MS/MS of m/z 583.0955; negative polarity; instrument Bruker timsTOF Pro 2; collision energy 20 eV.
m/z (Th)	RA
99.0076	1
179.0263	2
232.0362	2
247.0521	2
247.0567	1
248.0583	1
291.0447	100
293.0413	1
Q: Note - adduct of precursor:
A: [2M-H]-
Q: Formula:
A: C13H12N2O4S
Q: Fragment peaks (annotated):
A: 291.0447 C13H11N2O4S-
Q: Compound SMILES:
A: COc1ccc2nc(N3CC(C(=O)O)CC3=O)sc2c1
Q: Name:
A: 1-(6-methoxy-1,3-benzothiazol-2-yl)-5-oxopyrrolidine-3-carboxylic acid
